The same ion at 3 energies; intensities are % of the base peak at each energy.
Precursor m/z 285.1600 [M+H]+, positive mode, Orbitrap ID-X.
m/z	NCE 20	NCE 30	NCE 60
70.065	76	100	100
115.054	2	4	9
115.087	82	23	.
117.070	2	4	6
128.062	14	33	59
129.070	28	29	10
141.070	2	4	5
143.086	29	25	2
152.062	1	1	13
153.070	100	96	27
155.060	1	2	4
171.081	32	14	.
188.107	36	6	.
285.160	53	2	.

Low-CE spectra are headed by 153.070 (C12H9+); high-CE spectra are headed by 70.065 (C4H8N+).
What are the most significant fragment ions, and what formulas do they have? 188.107 C12H14NO+; 171.081 C12H11O+; 153.070 C12H9+; 152.062 C12H8+; 143.086 C11H11+; 129.070 C10H9+; 128.062 C10H8+; 115.087 C5H11N2O+
Which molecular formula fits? C17H20N2O2
Canonical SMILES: C#CCOC1Cc2ccccc2C1NC(=O)C1CCCN1
